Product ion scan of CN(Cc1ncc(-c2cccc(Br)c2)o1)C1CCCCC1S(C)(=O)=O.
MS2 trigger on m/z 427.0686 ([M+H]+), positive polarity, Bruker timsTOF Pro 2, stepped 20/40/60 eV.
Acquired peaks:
No.	m/z	RA %
1	204.106	100
2	180.966	66
3	235.971	65
4	427.068	52
5	102.047	28
6	81.070	21
7	81.000	5
8	190.090	4
9	84.081	3
Ion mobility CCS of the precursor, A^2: 194.1
